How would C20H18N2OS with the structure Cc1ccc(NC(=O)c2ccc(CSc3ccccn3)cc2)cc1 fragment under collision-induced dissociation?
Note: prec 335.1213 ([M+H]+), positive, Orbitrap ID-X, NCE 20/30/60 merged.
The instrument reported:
strong (>30%): 119.049 118.041 335.121 224.107
medium (5-30%): 90.046 196.112 89.038
weak (<5%): 181.088 167.073 66.046 107.049 91.054
